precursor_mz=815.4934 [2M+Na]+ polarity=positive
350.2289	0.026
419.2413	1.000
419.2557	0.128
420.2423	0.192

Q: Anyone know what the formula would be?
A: C23H32N4O2
Q: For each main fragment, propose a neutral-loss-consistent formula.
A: 419.2413 C23H32N4NaO2+
Q: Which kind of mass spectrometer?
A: Bruker timsTOF Pro 2
Q: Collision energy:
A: 60 eV
Q: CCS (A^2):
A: 282.1
